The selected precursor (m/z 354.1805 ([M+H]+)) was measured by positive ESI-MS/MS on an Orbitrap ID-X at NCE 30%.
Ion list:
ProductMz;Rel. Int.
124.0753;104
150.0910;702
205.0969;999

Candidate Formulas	C20H23N3O3 (-2.0 ppm), C20H26ClF2N (+2.9 ppm), C14H28ClN3O5 (+4.2 ppm); 25 CHNOPSFCl formulas within 5 ppm
Formula	C20H23N3O3
Precursor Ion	C20H24N3O3+
Smiles	COc1ccc(C)cc1N1CC(C(=O)NCc2cccc(C)n2)CC1=O
